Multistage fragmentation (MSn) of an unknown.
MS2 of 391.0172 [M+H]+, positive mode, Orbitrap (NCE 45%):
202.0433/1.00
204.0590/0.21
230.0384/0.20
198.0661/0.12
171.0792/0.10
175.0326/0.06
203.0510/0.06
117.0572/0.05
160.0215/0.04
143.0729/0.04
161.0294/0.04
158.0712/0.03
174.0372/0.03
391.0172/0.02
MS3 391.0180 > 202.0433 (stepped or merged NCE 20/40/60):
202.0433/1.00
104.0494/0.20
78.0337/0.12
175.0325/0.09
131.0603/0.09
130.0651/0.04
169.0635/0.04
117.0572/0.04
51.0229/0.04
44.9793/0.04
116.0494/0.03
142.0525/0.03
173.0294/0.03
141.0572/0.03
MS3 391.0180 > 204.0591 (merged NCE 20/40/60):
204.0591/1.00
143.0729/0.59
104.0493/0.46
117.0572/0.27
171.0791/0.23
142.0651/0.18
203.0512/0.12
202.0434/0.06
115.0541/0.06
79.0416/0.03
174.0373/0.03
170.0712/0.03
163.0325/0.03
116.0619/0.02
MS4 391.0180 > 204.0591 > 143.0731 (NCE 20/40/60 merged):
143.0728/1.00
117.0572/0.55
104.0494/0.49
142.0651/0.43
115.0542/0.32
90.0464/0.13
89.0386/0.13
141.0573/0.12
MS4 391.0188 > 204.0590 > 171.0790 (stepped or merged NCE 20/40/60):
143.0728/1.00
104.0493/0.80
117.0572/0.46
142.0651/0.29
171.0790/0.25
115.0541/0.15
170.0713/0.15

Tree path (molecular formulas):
C17H13Cl2N4OS+ -(C7H5Cl2NO)-> C10H8N3S+
C17H13Cl2N4OS+ -(C7H3Cl2NO)-> C10H10N3S+ -(HS)-> C10H9N3+
formula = C17H12Cl2N4OS
smiles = O=C(CSc1ccc(-c2cccnc2)nn1)Nc1cc(Cl)ccc1Cl
